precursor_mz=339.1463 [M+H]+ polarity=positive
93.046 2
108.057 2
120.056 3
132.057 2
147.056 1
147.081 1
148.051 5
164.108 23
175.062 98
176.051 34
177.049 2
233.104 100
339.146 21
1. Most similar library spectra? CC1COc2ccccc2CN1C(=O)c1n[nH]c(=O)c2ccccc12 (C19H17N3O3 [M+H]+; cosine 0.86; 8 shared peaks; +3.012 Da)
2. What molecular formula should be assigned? C18H18N4O3
3. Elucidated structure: O=C(c1cnc2c(cnn2C)c1O)N1Cc2ccccc2OCC1C
4. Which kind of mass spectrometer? Bruker timsTOF Pro 2
5. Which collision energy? 20/40/60 eV combined
6. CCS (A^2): 177.8
